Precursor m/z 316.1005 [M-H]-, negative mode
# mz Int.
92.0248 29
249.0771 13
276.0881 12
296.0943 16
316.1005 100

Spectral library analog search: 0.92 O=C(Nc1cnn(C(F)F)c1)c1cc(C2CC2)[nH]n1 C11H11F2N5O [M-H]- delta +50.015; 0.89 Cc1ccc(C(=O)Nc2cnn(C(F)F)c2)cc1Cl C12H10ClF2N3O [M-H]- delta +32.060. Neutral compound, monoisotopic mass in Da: 317.1088. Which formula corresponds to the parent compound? C15H13F2N5O. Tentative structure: Cc1nn(-c2ccccc2)cc1C(=O)Nc1cnn(C(F)F)c1. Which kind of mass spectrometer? Orbitrap ID-X. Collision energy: NCE 20.
